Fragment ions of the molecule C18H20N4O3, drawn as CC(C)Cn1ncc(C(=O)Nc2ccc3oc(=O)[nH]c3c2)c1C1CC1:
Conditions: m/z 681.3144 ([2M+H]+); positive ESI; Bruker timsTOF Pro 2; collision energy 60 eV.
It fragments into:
{"mz": [107.0583, 135.0575, 191.1179, 285.0982],
 "RelativeIntensity": [24, 21, 100, 74]}
Collision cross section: 226.7
